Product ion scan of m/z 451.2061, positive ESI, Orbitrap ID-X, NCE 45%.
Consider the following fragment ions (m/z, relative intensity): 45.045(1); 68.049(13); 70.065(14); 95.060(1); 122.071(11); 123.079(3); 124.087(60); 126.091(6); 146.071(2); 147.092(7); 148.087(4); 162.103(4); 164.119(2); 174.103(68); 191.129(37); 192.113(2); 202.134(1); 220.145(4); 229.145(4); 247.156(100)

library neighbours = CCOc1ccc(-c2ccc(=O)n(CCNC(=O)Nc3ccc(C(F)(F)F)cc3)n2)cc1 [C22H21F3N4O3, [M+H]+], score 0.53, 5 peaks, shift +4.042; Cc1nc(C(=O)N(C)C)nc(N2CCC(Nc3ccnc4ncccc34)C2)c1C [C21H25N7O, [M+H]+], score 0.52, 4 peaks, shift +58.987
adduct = [M+H]+
formula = C21H25F3N6O2
precursor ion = C21H26F3N6O2+
fragments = 247.156 C13H19N4O+, 191.129 C10H15N4+, 174.103 C10H12N3+, 70.065 C4H8N+, 68.049 C4H6N+
class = Organoheterocyclic compounds / Pyridopyrimidines
smiles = CCC(=O)N1CCC(Nc2ncnc3c2CN(c2cnc(OC)c(C(F)(F)F)c2)CC3)C1
name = Leniolisib
